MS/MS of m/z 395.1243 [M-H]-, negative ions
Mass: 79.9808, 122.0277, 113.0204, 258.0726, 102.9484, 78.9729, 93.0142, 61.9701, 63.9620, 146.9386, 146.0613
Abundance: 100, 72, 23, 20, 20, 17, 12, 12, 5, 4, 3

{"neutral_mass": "396.1319", "formula": "C19H22F2N2O3S", "precursor_ion": "C19H21F2N2O3S-", "fragments": "122.0277 C3H8NO2S-, 113.0204 C6H3F2-, 93.0142 C6H2F-, 79.9808 H2NO2S-, 78.9729 HNO2S-", "rdbe": "9", "class": "Benzene and substituted derivatives / Anilides", "groups": "amide; sulfonamide; benzene ring; aryl fluoride", "smiles": "CC(CNS(=O)(=O)C(C)C)c1ccc(NC(=O)c2cc(F)cc(F)c2)cc1", "instrument": "Orbitrap ID-X", "collision_energy": "60% (normalized)"}
